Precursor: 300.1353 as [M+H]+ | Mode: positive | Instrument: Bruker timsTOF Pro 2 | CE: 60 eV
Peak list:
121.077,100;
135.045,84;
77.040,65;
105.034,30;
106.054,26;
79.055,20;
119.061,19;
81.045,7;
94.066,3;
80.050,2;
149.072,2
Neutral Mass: 299.1270
Precursor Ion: C16H18N3O3+
Fragments: 135.045 C8H7O2+; 121.077 C7H9N2+; 119.061 C7H7N2+; 106.054 C6H6N2+; 105.034 C7H5O+; 81.045 C4H5N2+; 79.055 C6H7+; 77.040 C6H5+
Formula: C16H17N3O3
Rdbe: 10
Groups: amide, benzene ring, imidazole
Smiles: O=C(NCc1cccc2c1OCO2)C1CCn2ccnc2C1
